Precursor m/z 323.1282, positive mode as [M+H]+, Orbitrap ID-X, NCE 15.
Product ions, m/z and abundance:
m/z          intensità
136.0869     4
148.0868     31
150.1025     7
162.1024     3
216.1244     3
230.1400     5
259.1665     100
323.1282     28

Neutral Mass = 322.1212
Formula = C13H18N6O2S
Rdbe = 8
Name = N,1-dimethyl-N-[1-(6-methylpyridazin-3-yl)azetidin-3-yl]-1H-imidazole-2-sulfonamide
Smiles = Cc1ccc(N2CC(N(C)S(=O)(=O)c3nccn3C)C2)nn1
